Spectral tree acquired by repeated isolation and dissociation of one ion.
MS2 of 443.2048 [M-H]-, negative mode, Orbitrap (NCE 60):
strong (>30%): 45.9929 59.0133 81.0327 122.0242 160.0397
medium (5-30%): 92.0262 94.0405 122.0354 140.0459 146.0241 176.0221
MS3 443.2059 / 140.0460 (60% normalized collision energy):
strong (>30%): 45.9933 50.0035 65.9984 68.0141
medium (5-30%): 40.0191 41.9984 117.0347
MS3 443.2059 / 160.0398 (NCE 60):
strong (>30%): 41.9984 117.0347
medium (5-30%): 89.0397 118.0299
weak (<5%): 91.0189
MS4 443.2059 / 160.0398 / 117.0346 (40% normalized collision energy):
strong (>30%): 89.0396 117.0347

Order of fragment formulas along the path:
C21H27N6O5-, minus C12H21N5O3 gives C9H6NO2-, minus CHNO gives C8H5O-
- Deduce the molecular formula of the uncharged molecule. C21H28N6O5
- Can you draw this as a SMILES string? CCC(NC(=O)Nc1cnn(CC(=O)N2CC(C)OC(C)C2)c1)c1cccc([N+](=O)[O-])c1
